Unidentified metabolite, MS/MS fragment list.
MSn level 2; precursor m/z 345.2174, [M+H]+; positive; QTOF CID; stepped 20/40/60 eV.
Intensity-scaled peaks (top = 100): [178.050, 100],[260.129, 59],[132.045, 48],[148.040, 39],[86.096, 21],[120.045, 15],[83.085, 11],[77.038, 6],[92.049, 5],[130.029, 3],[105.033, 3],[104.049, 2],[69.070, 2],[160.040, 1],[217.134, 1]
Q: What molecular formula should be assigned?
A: C20H28N2O3
Q: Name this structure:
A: 2-[2-(cyclohexyloxy)acetamido]-N-cyclopentylbenzamide
Q: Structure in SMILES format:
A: O=C(COC1CCCCC1)Nc1ccccc1C(=O)NC1CCCC1
